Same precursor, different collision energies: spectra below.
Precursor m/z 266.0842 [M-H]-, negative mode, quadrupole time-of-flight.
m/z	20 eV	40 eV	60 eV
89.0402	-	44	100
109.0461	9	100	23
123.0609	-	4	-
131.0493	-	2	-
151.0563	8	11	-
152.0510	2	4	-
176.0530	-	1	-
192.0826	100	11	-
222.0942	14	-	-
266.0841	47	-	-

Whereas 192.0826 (C11H11FNO-) is the most intense fragment under gentle conditions, 89.0402 (C7H5-) prevails under harsh ones.
{"formula": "C13H14FNO4", "name": "3-(3-fluoro-2-methylbenzamido)oxolane-3-carboxylic acid", "smiles": "Cc1c(F)cccc1C(=O)NC1(C(=O)O)CCOC1"}
